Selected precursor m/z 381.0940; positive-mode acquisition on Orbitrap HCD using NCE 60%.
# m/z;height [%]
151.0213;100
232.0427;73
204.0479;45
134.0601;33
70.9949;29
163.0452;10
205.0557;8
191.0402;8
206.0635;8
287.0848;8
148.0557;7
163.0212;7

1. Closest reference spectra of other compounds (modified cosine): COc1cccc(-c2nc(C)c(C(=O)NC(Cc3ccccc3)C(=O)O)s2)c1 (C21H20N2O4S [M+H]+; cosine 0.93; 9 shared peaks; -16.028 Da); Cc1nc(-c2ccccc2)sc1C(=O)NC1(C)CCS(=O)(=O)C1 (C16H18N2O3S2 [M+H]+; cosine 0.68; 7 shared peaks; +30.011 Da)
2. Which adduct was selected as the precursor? [M+H]+
3. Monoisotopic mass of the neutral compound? 380.0864
4. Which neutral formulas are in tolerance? C17H20N2O4S2 (+0.7 ppm), C20H17ClN4S (+1.3 ppm), C18H19ClFN2O2P (+2.8 ppm), C13H24F3O3PS2 (+2.8 ppm), C12H21ClF3N2O4P (-3.2 ppm); 86 CHNOPSFCl formulas within 5 ppm
5. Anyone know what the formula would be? C17H20N2O4S2
6. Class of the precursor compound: Amino acids, peptides, and analogues
7. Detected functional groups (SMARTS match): carboxylic acid, amide, methoxy, thioether, benzene ring, thiazole
8. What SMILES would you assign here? COc1cccc(-c2nc(C)c(C(=O)NC(CCSC)C(=O)O)s2)c1
9. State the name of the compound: (2S)-2-[[2-(3-methoxyphenyl)-4-methyl-1,3-thiazole-5-carbonyl]amino]-4-methylsulfanylbutanoic acid
